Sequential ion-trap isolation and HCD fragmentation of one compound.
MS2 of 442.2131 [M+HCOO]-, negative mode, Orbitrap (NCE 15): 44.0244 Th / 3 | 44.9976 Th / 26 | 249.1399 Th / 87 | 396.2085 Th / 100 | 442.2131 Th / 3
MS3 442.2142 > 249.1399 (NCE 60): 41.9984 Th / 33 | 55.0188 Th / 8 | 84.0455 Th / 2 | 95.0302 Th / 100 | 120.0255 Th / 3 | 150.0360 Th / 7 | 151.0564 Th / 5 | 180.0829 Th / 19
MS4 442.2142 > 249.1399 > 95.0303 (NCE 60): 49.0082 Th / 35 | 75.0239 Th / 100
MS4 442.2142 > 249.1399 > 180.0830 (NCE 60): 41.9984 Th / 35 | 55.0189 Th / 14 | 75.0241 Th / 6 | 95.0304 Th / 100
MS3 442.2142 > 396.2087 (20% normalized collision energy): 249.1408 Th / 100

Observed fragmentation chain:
C24H29FN3O4- -(CH2O2)-> C23H27FN3O2-
What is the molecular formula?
C23H28FN3O2
Write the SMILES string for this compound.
CC1(C(=O)NCc2ccc(F)cc2)CCCN(C(=O)NCCc2ccccc2)C1
Molecule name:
N3-[(4-FLUOROPHENYL)METHYL]-3-METHYL-N1-(2-PHENYLETHYL)PIPERIDINE-1,3-DICARBOXAMIDE
